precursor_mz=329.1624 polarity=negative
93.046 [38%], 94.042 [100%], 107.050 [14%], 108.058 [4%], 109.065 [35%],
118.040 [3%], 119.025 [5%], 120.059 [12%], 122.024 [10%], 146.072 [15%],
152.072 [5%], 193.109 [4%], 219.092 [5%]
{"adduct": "[M-H]-", "candidate_formulas": "C17H22N4O3 (+1.5 ppm), C11H28Cl2N6O (-1.5 ppm), C15H27N2O4P (-3.5 ppm), C10H27N4O6P (+8.6 ppm), C15H21F3N4O (+8.9 ppm); 39 CHNOPSFCl formulas within 10 ppm", "formula": "C17H22N4O3", "fragments": "109.065 C7H9O-, 94.042 C4H4N3-, 93.046 C5H5N2-", "smiles": "CCCc1occc1C(=O)NC1CCOCC1Nc1ccncn1", "instrument": "Bruker timsTOF Pro 2", "collision_energy": "60 eV", "ccs": "180.7"}
